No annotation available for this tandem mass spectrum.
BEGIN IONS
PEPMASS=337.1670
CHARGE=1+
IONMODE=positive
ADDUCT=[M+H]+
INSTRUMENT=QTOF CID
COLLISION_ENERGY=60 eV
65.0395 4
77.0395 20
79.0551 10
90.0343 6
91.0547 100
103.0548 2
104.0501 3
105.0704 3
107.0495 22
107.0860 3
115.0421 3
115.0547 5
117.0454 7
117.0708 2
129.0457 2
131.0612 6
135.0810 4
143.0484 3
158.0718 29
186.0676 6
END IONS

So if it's [M+H]+, the molecule itself is 337.1670 - 1.0073 = 336.1597 Da.
Mass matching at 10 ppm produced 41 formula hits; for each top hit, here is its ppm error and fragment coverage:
C16H21FN4O3 -0.1 ppm, 86%
C19H20N4O2 +3.3 ppm, 86%
C16H24N4O2S -6.8 ppm, 86%
C12H17FN10O +7.9 ppm, 86%
Fragment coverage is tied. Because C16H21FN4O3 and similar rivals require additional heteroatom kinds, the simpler C19H20N4O2 is chosen (+3.3 ppm; RDBE 12).
So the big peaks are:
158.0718 C9H8N3+, loss of C10H13NO2
107.0495 C7H7O+, loss of C12H14N4O
91.0547 C7H7+, loss of C12H14N4O2; benzyl/tropylium
79.0551 C6H7+, loss of C13H14N4O2
77.0395 C6H5+, loss of C13H16N4O2; phenyl
These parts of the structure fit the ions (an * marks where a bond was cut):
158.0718 *c1ccc(-c2ncn(C)n2)cc1
91.0547 *Cc1ccccc1*
Best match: CCOc1ccccc1CNC(=O)c1ccc(-c2ncn(C)n2)cc1 [C19H20N4O2]
